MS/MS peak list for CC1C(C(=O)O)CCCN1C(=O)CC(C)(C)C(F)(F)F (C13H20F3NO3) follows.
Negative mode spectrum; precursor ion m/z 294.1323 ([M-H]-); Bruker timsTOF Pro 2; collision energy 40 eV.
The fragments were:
strong (>30%): 250.1433 [C12H19F3NO-] 142.0872 [C7H12NO2-] 68.9959 [CF3-]
medium (5-30%): 168.0644 [C6H9F3NO-]
weak (<5%): 180.1395 [C11H18NO-] 168.0596
